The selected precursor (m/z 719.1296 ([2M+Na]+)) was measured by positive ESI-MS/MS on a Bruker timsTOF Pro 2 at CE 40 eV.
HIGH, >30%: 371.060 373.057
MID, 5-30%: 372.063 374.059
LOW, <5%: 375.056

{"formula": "C17H17ClN2O2S"}
